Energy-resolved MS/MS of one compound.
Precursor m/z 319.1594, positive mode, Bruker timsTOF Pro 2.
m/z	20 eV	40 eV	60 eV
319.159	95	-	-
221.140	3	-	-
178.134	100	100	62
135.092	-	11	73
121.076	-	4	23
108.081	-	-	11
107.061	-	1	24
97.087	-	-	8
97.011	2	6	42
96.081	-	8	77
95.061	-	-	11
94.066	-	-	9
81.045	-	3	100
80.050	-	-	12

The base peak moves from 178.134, C10H16N3+, at the lowest energy to 81.045, C4H5N2+, at the highest.
What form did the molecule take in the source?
[M+H]+
Formula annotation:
C16H22N4OS
SMILES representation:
CC(C(=O)NCc1cccs1)N1CCCC(c2ccn[nH]2)C1
